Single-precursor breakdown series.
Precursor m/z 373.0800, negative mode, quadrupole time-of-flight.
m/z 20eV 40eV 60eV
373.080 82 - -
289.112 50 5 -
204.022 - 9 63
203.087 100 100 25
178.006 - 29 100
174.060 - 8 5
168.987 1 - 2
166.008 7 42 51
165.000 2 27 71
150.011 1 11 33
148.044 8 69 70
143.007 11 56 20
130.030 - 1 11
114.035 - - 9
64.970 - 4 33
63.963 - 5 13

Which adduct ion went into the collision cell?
[M-H]-
Formula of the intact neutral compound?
C16H20ClFN2O3S
Structure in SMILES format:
c1(F)cccc(Cl)c1CC(=O)N1CC(S(=O)(=O)NC2CCCC2)C1
